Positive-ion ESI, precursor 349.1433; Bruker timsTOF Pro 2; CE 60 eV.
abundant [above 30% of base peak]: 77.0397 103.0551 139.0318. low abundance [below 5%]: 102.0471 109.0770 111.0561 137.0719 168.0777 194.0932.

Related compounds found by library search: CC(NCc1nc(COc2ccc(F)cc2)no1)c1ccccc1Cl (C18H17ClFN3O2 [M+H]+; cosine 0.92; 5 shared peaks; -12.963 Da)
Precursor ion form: [M+H]+
Possible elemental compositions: C17H21ClN4O2 (+2.1 ppm), C20H19F3O2 (+6.6 ppm), C8H22F2N8OS2 (+9.8 ppm); 83 CHNOPSFCl formulas within 10 ppm
Formula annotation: C17H21ClN4O2
Which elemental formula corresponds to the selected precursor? C17H22ClN4O2+
Fragmentation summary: 194.0932 C9H12N3O2+, 168.0777 C7H10N3O2+, 139.0318 C8H8Cl+, 103.0551 C8H7+, 77.0397 C6H5+
Diagnostic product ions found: 77.0397 = phenyl
Translate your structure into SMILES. CC(c1ccccc1Cl)N1CCN(c2cc(=O)n(C)c(=O)[nH]2)CC1
Proper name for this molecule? 6-{4-[1-(2-chlorophenyl)ethyl]piperazin-1-yl}-3-methyl-1,2,3,4-tetrahydropyrimidine-2,4-dione
